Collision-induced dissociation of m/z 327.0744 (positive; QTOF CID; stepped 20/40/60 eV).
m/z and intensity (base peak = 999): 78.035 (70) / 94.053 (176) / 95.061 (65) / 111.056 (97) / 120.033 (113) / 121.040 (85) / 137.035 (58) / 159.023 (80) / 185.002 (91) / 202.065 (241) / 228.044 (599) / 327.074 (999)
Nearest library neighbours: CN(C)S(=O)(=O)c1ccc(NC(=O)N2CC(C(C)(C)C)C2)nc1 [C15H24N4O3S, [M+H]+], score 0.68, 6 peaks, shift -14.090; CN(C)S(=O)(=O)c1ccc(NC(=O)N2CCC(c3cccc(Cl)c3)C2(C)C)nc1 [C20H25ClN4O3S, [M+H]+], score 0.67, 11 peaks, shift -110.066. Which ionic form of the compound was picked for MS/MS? [M+H]+. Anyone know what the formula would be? C10H13F3N4O3S. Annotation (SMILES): CN(C)S(=O)(=O)c1ccc(NC(=O)NCC(F)(F)F)nc1. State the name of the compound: 1-[5-(dimethylsulfamoyl)pyridin-2-yl]-3-(2,2,2-trifluoroethyl)urea.
